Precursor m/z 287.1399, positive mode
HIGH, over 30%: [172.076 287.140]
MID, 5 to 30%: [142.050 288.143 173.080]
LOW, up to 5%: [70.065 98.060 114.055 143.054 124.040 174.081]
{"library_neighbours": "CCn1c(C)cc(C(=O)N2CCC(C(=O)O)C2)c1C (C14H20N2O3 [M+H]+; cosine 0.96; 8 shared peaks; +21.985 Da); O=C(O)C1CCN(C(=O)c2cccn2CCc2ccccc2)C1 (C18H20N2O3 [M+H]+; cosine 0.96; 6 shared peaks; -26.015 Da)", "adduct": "[M+H]+", "candidate_formulas": "C8H20ClFN6O2 (+2.1 ppm), C16H18N2O3 (+3.1 ppm), C13H22ClF3O (+5.2 ppm), C8H22N4O5S (+5.4 ppm), C9H15FN8O2 (+8.5 ppm); 30 CHNOPSFCl formulas within 10 ppm", "formula": "C16H18N2O3", "fragments": "172.076 C11H10NO+; 142.050 C6H8NO3+", "smiles": "CCn1cc(C(=O)N2CCC(C(=O)O)C2)c2ccccc21", "instrument": "Bruker timsTOF Pro 2", "collision_energy": "20 eV", "ccs": "167.0"}
